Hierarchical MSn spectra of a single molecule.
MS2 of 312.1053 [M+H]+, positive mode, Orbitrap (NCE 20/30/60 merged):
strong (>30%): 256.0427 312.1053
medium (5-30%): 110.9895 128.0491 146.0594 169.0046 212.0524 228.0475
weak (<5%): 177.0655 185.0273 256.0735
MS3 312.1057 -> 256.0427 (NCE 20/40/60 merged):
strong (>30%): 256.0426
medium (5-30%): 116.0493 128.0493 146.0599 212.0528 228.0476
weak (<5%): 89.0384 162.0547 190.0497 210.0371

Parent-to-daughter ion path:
C18H18NO2S+ -(C4H8)-> C14H10NO2S+
What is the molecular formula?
C18H17NO2S
Assigned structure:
CCCCOC(=O)c1cc(-c2cccs2)nc2ccccc12
